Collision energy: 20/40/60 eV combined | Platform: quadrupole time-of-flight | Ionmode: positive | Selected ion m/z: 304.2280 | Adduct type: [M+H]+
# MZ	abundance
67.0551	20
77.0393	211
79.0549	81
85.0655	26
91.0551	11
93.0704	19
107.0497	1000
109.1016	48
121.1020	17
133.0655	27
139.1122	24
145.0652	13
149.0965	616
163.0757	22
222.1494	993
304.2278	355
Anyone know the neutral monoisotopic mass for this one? 303.2198
Q: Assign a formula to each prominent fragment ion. 222.1494 C13H20NO2+, 149.0965 C10H13O+, 107.0497 C7H7O+, 79.0549 C6H7+, 77.0393 C6H5+
How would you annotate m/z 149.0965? C10H13O+
Seeing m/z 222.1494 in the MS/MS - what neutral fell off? C6H10
Determine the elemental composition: C19H29NO2
What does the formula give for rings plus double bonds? 6
Which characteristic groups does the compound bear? secondary amine; benzene ring
Assigned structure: CC(C)Oc1cccc(CNC2CCOC3(CCCC3)C2)c1
